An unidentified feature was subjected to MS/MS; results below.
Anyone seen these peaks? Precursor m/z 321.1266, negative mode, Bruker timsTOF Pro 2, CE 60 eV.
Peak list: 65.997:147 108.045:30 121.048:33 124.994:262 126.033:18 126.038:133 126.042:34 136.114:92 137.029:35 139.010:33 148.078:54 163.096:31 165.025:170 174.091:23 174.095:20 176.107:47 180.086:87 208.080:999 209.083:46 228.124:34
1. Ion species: [M-H]-
2. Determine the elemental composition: C16H22N2O3S
3. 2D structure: CCCc1ncc(C(=O)N2C(C(=O)O)CC3CCCCC32)s1
